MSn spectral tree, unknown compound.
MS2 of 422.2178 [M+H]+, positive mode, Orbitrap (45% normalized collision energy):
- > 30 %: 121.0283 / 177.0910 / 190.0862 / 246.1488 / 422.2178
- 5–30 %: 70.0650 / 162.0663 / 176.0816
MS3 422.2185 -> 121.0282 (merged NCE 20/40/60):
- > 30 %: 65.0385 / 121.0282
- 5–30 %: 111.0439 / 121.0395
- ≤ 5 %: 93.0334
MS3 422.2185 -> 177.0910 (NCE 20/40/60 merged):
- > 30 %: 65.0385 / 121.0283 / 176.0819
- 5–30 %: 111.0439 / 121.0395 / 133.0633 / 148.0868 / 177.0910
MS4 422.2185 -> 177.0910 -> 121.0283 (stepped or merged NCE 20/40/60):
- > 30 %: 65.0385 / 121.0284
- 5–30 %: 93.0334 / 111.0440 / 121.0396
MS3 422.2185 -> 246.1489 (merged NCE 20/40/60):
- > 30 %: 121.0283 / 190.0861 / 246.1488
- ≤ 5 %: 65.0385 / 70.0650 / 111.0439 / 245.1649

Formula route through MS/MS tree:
C23H28N5O3+ -(C16H23N5O)-> C7H5O2+
C23H28N5O3+ -(C12H15N5O)-> C11H13O2+ -(C4H8)-> C7H5O2+
C23H28N5O3+ -(C8H8N4O)-> C15H20NO2+
FORMULA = C23H27N5O3
SMILES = CCCCOc1ccc(C(=O)N2CCN(c3nc4ccncc4n(C)c3=O)CC2)cc1
NAME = 2-[4-(4-BUTOXYBENZOYL)PIPERAZIN-1-YL]-4-METHYL-3H,4H-PYRIDO[3,4-B]PYRAZIN-3-ONE
